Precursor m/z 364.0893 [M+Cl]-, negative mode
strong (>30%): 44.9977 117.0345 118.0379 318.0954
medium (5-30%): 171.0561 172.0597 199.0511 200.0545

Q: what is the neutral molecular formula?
C17H19N3O2S
Formula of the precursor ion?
C17H19ClN3O2S-
Unsaturation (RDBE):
10
Can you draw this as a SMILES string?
Cn1cc(C(O)CNC(=O)NCc2cccs2)c2ccccc21
Instrument:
Orbitrap ID-X, MSn scans merged into one pseudo-MS2
CE:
stepped or merged NCE 15/20/40/60
